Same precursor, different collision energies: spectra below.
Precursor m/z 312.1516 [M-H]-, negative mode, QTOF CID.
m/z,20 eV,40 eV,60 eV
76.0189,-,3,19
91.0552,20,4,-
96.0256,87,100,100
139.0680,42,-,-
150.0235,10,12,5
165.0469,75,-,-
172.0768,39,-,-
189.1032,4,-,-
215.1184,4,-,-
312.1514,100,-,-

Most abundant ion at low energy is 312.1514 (C18H19FN3O-); at high energy it is 96.0256 (C5H3FN-).
Q: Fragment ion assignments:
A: 172.0768 C11H10NO-, 165.0469 C8H6FN2O-, 150.0235 C7H3FN2O-, 139.0680 C7H8FN2-, 96.0256 C5H3FN-, 91.0552 C7H7-, 76.0189 C5H2N-
Q: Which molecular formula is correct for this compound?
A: C18H20FN3O
Q: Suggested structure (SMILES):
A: C1(c2ccccc2)CC1CNC(=O)NC(C)c1cncc(F)c1
Q: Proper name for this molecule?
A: 1-[(1S)-1-(5-fluoropyridin-3-yl)ethyl]-3-{[(1RS,2RS)-2-phenylcyclopropyl]methyl}urea
